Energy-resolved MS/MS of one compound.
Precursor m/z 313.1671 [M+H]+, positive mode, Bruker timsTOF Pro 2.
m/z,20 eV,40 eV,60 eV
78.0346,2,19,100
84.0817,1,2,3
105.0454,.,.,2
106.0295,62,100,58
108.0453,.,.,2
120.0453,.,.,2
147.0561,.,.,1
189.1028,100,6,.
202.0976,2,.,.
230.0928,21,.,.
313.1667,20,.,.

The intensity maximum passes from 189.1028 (C11H13N2O+) at low energy to 78.0346 (C5H4N+) at high energy.
1. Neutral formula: C17H20N4O2
2. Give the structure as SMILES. O=C(c1cccnc1)N1CCCCC1c1nnc(C2CCC2)o1
